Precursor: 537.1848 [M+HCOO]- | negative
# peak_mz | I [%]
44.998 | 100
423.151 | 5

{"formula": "C23H32N4O4S2", "fragments": "423.151 C19H27N4O3S2-", "smiles": "Cc1sc(-c2noc(C3CC3)n2)cc1S(=O)(=O)N1CCC(C(=O)NC2CCC(C)CC2)CC1", "instrument": "Orbitrap ID-X", "collision_energy": "NCE 20%"}
